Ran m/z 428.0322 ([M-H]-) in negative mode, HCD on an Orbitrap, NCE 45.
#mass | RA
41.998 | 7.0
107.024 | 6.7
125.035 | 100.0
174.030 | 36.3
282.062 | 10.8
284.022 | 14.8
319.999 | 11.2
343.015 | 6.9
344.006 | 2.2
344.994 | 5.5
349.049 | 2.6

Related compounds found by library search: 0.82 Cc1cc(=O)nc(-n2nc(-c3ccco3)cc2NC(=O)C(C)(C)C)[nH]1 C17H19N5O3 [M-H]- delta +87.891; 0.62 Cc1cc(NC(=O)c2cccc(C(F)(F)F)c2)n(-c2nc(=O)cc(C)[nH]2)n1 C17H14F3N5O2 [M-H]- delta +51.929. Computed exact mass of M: 429.0395. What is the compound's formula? C19H13Cl2N5O3. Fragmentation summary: 344.994 C15H7Cl2N4O2-; 284.022 C14H7ClN3O2-; 282.062 C13H8N5O3-; 107.024 C5H3N2O-; 41.998 CNO-. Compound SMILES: Cc1cc(=O)nc(-n2nc(-c3ccco3)cc2NC(=O)c2ccc(Cl)cc2Cl)[nH]1.
